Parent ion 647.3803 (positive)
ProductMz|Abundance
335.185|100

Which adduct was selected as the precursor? [2M+Na]+. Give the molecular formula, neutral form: C18H24N4O. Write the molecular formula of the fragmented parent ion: C36H48N8NaO2+. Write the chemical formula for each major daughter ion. 335.185 C18H24N4NaO+. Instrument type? Bruker timsTOF Pro 2. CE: 20 eV. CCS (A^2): 258.0.
